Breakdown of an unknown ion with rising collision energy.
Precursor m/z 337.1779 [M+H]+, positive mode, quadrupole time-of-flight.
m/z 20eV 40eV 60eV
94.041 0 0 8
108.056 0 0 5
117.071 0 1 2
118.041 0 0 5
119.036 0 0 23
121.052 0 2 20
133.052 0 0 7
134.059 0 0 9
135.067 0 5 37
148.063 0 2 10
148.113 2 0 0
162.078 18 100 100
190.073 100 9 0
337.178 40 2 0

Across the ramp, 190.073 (C8H8N5O+) is the base peak at the low end and 162.078 (C7H8N5+) at the high end.
1. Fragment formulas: 190.073 C8H8N5O+, 162.078 C7H8N5+, 148.063 C6H6N5+, 121.052 C5H5N4+, 119.036 C5H3N4+
2. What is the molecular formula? C18H20N6O
3. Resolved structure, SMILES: CN(CC(=O)N(C)C1Cc2ccccc2C1)c1ncnc2nc[nH]c12
